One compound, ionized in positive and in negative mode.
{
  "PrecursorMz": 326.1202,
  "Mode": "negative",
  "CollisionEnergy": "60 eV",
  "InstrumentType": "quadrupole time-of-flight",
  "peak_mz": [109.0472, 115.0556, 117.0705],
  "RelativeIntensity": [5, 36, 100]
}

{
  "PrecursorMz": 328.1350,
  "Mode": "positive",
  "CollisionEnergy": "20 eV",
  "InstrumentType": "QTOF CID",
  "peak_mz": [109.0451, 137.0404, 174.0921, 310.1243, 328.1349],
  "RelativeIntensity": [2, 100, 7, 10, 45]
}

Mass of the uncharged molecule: 327.1275 from 326.1202 as [M-H]-, 327.1277 from 328.1350 as [M+H]+.
- Top-ranked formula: C19H18FNO3
- Main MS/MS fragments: from the [M-H]- precursor, 117.0705 C9H9-; 115.0556 C9H7-; 109.0472 C7H6F-
- Tentative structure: Cc1c(F)cccc1C(=O)N1CC(C(=O)O)C(c2ccccc2)C1
